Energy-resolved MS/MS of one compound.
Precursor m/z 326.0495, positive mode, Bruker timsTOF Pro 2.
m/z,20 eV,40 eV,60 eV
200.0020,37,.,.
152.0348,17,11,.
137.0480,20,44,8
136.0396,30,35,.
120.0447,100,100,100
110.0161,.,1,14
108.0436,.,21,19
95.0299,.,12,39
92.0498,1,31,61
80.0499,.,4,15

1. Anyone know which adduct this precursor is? [M+H]+
2. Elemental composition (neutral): C14H12FNO5S
3. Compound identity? 4-(5-fluoro-2-methoxybenzenesulfonamido)benzoic acid
4. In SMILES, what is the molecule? COc1ccc(F)cc1S(=O)(=O)Nc1ccc(C(=O)O)cc1
